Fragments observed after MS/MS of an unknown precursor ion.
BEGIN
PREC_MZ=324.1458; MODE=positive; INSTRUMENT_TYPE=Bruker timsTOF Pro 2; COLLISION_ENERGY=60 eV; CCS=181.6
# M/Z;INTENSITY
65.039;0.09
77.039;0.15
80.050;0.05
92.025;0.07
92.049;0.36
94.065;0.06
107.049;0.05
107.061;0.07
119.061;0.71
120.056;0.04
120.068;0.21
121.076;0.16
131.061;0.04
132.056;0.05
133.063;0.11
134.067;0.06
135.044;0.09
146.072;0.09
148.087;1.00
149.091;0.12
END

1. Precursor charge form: [M+H]+
2. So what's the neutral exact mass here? 323.1382
3. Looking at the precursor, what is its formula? C17H18N5O2+
4. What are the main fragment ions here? 148.087 C8H10N3+; 146.072 C8H8N3+; 121.076 C7H9N2+; 119.061 C7H7N2+; 107.061 C6H7N2+; 92.049 C6H6N+; 77.039 C6H5+; 65.039 C5H5+
5. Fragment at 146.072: C8H8N3+
6. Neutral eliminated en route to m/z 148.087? C9H8N2O2
7. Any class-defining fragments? 77.039 = phenyl
8. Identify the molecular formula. C17H17N5O2
9. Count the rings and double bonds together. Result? 12
10. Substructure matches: methoxy, tertiary amine, benzene ring, pyrimidine
11. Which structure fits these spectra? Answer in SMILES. COc1ccc(-c2nc(CN3CCc4cncnc4C3)no2)cc1
